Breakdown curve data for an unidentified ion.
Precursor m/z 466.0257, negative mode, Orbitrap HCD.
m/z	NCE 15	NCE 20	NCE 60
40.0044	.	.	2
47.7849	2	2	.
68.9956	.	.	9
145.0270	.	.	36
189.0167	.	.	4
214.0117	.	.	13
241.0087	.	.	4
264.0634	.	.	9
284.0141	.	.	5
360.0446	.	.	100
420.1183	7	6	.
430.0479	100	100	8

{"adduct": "[M+Cl]-", "fragments": "430.0479 C17H9F9NO2-; 214.0117 C9H3F3NO2-; 145.0270 C7H4F3-", "formula": "C17H10F9NO2", "smiles": "O=C(Nc1ccc(C(O)(C(F)(F)F)C(F)(F)F)cc1)c1ccc(C(F)(F)F)cc1"}
